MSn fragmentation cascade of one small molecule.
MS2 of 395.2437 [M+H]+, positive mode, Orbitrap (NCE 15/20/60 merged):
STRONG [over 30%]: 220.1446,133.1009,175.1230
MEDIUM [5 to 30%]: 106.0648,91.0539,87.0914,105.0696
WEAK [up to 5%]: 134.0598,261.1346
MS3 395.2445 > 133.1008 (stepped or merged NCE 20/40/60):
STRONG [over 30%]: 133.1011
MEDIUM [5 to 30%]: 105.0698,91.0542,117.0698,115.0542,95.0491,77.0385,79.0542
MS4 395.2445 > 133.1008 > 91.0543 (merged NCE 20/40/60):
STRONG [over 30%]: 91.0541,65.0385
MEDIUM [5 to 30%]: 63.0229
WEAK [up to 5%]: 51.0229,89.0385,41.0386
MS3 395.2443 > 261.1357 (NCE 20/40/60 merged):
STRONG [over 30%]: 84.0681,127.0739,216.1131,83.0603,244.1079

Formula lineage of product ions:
C23H31N4O2+ -(C13H18N4O2)-> C10H13+ -(C3H6)-> C7H7+
C23H31N4O2+ -(C10H14)-> C13H17N4O2+
- What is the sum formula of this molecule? C23H30N4O2
- Inferred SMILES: c1(C)cc(C)cc(C)c1CNC(=O)N1CCN(C(C(N)=O)c2ccccc2)CC1
